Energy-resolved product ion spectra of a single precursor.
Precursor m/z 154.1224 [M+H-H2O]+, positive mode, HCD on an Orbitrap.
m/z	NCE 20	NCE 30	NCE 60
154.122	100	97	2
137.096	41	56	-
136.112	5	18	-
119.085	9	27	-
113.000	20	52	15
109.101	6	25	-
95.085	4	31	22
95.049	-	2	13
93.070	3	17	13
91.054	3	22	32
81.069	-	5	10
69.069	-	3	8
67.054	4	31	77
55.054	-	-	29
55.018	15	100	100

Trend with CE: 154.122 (C9H16NO+) dominant early, 55.018 (C3H3O+) dominant late.
Which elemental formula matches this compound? C9H17NO2. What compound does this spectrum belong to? gabapentin. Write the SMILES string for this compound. NCC1(CC(=O)O)CCCCC1.
